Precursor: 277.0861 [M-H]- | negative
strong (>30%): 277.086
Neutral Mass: 278.0934
Formula: C13H15ClN4O
Precursor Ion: C13H14ClN4O-
Instrument: Orbitrap ID-X
Collision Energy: NCE 20%
